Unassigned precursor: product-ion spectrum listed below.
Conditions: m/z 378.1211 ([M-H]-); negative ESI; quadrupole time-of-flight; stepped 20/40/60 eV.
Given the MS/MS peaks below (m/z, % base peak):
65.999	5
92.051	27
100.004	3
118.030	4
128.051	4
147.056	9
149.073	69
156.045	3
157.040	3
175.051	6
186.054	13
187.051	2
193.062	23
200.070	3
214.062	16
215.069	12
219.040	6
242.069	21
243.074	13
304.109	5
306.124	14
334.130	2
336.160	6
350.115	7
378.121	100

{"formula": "C19H17N5O4", "smiles": "O=C(O)CNC(=O)c1ccc(NC(=O)c2cn(Cc3ccccc3)nn2)cc1"}
